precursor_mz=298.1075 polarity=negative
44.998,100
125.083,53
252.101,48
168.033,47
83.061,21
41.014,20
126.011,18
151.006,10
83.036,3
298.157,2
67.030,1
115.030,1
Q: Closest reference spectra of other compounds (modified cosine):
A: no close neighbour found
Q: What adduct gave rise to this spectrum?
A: [M+HCOO]-
Q: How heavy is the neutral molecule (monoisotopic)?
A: 253.1094
Q: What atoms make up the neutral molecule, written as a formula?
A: C11H16ClN5
Q: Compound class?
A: Guanidines
Q: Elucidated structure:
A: CC(C)N=C(N)N=C(N)Nc1ccc(Cl)cc1
Q: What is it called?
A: chlorguanide
Q: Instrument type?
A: Orbitrap ID-X
Q: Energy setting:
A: stepped or merged NCE 15/20/60
